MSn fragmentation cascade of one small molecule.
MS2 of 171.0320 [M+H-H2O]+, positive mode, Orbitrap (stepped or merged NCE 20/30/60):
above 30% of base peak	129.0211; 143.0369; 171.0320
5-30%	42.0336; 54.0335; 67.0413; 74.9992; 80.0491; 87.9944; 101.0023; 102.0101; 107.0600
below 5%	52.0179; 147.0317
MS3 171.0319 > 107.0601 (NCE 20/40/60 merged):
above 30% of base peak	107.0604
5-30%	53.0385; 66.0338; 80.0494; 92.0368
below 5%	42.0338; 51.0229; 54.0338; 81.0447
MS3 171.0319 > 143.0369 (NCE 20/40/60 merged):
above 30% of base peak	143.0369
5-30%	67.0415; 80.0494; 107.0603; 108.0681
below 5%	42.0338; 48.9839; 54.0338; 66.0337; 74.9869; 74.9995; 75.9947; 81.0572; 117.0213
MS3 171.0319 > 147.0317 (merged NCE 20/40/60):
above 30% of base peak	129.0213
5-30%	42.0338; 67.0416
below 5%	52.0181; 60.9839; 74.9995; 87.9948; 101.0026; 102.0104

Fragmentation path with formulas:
C7H8ClN2O+ -(CHClO)-> C6H7N2+
C7H8ClN2O+ -(CO)-> C6H8ClN2+
C7H8ClN2O+ -(C2)-> C5H8ClN2O+
Molecular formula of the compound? C7H9ClN2O2
Annotated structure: C(Cc1nn(C)cc1Cl)C(=O)O
